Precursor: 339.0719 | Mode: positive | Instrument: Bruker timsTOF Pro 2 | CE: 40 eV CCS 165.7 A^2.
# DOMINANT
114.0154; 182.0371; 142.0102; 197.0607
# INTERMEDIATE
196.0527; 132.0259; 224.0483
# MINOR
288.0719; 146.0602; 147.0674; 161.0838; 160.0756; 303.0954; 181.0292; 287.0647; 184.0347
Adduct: [M+H]+
Neutral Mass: 338.0634
Precursor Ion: C16H14ClF2N2O2+
Fragments: 288.0719 C15H10F2N2O2+; 224.0483 C11H11ClNO2+; 196.0527 C10H11ClNO+; 182.0371 C9H9ClNO+; 160.0756 C10H10NO+; 146.0602 C9H8NO+; 142.0102 C6H2F2NO+; 114.0154 C5H2F2N+
Formula: C16H13ClF2N2O2
Rdbe: 10
Groups: amide; methoxy; benzene ring; pyridine; aryl fluoride; aryl chloride
Smiles: COc1ccc(Cl)c2c1N(C(=O)c1ncc(F)cc1F)CCC2
